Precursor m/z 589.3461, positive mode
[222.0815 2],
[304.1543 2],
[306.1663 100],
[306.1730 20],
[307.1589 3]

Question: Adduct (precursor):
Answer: [2M+Na]+
Question: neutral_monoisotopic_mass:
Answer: 283.1784
Question: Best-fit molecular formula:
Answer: C15H25NO4
Question: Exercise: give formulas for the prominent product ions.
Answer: 306.1663 C15H25NNaO4+
Question: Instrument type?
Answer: Bruker timsTOF Pro 2
Question: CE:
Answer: 20 eV
Question: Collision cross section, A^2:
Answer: 235.0
